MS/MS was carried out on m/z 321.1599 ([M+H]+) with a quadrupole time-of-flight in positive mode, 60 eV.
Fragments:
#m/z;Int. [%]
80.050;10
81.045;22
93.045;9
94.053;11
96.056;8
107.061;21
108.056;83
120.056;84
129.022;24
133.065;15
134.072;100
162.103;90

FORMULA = C15H21ClN6
SMILES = CN(Cc1nn(C)cc1Cl)C1CCCN(c2cccnn2)C1
